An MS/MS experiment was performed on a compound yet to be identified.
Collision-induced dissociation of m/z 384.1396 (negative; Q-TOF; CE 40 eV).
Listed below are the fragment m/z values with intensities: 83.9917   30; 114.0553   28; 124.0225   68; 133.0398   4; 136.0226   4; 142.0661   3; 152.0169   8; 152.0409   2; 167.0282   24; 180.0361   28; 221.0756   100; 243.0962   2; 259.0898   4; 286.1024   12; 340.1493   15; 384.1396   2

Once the [M-H]- adduct is accounted for, M = 384.1396 + 1.0073 = 385.1469 Da.
With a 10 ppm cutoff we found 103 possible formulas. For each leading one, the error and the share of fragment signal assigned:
C17H24FN3O4S -0.7 ppm, 100%
C15H18F3N7O2 -1.4 ppm, 100%
C20H23N3O3S +2.2 ppm, 100%
Fragment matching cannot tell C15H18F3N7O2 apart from C20H23N3O3S; the correct formula is C20H23N3O3S (+2.2 ppm, RDBE 11).
Sub-formulas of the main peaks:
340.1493 C19H22N3OS-, loss of carbon dioxide (CO2)
286.1024 C15H16N3OS-, loss of C5H6O2
221.0756 C11H13N2OS-, loss of C9H9NO2
180.0361 C8H8N2OS-, loss of C12H14NO2
167.0282 C7H7N2OS-, loss of C13H15NO2
152.0169 C7H6NOS-, loss of C13H16N2O2
124.0225 C6H6NS-, loss of C14H16N2O3
114.0553 C5H8NO2-, loss of C15H14N2OS
83.9917 C3H2NS-, loss of C17H20N2O3
Output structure n1ccsc1C1CN(Cc2ccccc2)CC1C(=O)N1CCC(C(=O)O)C1, formula C20H23N3O3S.
